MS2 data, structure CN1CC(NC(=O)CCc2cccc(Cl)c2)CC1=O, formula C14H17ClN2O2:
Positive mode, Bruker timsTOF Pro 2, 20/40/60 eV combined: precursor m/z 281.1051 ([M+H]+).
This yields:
mz 70.065 abund 5
mz 98.060 abund 100
mz 115.087 abund 7
mz 281.106 abund 5
CCS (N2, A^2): 154.9
